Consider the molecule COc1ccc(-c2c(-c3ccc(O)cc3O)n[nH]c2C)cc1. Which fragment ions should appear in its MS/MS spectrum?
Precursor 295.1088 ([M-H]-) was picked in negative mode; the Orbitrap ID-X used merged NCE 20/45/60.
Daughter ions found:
237.056 ... 5
251.074 ... 3
252.089 ... 11 <C15H12N2O2->
279.076 ... 15 <C16H11N2O3->
280.084 ... 39 <C16H12N2O3->
295.108 ... 100 <C17H15N2O3->
